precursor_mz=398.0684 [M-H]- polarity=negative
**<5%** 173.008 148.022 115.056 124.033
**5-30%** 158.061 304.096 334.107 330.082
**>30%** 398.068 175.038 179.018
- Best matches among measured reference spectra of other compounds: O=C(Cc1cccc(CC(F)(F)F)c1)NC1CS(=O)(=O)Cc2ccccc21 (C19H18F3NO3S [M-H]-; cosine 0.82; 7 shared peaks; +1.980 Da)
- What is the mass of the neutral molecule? 399.0752
- Give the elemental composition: C18H16F3NO4S
- Losses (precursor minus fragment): O2S (sulfur dioxide) to 334.107
- Groups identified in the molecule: amide, sulfone, benzene ring, aryl fluoride
- SMILES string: O=C(Cc1ccc(OC(F)F)c(F)c1)NC1CS(=O)(=O)Cc2ccccc21
- Instrument: Bruker timsTOF Pro 2
- Which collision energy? 20 eV
- Collision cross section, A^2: 188.2
